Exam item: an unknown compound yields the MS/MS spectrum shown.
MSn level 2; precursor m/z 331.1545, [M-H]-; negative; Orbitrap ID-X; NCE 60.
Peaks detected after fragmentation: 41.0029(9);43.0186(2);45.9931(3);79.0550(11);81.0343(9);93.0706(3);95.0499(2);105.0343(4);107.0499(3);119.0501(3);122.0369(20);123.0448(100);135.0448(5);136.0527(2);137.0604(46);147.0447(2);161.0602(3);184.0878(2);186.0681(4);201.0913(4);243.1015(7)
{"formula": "C19H24O5", "class": "Benzenoids > Benzene and substituted derivatives > Diphenylethers", "name": "1-[2-hydroxy-4-(3-hydroxy-5-methylphenoxy)-6-methylphenyl]-3-methylbutane-2,3-diol", "smiles": "Cc1cc(O)cc(Oc2cc(C)c(CC(O)C(C)(C)O)c(O)c2)c1"}
